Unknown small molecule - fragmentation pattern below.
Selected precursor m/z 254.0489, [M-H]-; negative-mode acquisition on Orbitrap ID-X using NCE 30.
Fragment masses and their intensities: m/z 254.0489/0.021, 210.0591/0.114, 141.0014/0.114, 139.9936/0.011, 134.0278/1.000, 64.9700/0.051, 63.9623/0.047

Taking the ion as [M-H]-, the neutral mass is 254.0489 + 1.0073 = 255.0562 Da.
Neutral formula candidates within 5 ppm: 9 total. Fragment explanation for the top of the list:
C11H13NO4S -1.4 ppm, 100%
C6H14ClN5O2S +2.0 ppm, 91%
C9H7F2N5O2 -2.4 ppm, 83%
Fragments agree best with C11H13NO4S, which has 6 rings plus double bonds and a -1.4 ppm error.
Subformula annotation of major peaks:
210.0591 C10H12NO2S-, loss of carbon dioxide (CO2)
141.0014 C6H5O2S-, loss of C5H7NO2
134.0278 C4H8NO2S-, loss of C7H4O2
64.9700 HO2S-, loss of C11H11NO2
63.9623 O2S-, loss of C11H12NO2
Verdict: O=C(O)c1cccc(S(=O)(=O)N2CCCC2)c1 (formula C11H13NO4S).
